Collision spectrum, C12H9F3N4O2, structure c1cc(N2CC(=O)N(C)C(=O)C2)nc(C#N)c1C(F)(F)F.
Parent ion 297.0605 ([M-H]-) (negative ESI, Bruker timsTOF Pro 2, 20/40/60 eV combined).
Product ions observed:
x=297.0605 y=999 [C12H8F3N4O2-]
x=225.0163 y=629
x=255.0509 y=418 [C10H6F3N4O-]
x=254.0557 y=348 [C11H7F3N3O-]
x=171.0174 y=251 [C7H2F3N2-]
x=220.0329 y=199 [C10H4F2N3O-]
x=185.0338 y=189 [C8H4F3N2-]
x=198.0288 y=180 [C8H3F3N3-]
Ion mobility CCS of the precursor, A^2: 160.9
